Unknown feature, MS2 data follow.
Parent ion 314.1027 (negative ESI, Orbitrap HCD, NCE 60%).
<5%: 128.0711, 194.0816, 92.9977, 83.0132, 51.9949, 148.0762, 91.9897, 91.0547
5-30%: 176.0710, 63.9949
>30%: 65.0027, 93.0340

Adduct [M-H]- -> M = 314.1027 + 1.0073 = 315.1100 Da
The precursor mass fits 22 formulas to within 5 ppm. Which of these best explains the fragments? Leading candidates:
C12H18ClN5O3 +0.5 ppm, 100%
C11H18N5O4P +1.1 ppm, 100%
C17H17NO5 -2.2 ppm, 100%
C10H14FN7O4 +2.7 ppm, 100%
Coverage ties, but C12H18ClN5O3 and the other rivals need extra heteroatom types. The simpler C17H17NO5 is right (-2.2 ppm; RDBE 10).
Main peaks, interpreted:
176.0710 C10H10NO2-, loss of C7H6O3
93.0340 C6H5O-, loss of C11H11NO4
65.0027 C4HO-, loss of C13H15NO4
63.9949 C4O-, loss of C13H16NO4
Product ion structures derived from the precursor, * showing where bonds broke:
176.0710 *c1ccc(C(=O)N2CCC(*)CC2)o1
93.0340 *Oc1ccccc1
65.0027 *c1ccc(*)o1
63.9949 *c1ccc(*)o1
Our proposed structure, C1CN(C(=O)c2ccc(Oc3ccccc3)o2)CCC1C(=O)O, matches the formula C17H17NO5.
